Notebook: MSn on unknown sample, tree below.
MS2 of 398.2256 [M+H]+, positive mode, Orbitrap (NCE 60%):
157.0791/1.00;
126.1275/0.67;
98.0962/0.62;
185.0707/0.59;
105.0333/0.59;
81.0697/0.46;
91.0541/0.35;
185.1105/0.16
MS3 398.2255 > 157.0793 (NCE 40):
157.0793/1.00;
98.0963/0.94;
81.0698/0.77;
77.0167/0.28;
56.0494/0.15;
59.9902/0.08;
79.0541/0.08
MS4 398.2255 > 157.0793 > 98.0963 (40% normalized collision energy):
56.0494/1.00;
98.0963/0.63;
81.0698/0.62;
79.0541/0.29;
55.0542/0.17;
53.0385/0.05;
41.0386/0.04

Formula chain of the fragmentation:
C23H32N3OS+ -(C16H19NO)-> C7H13N2S+ -(CHNS)-> C6H12N+
FORMULA	C23H31N3OS
SMILES	CN(C)C1CCCCC1NC(=S)NC(c1ccccc1)C(O)c1ccccc1
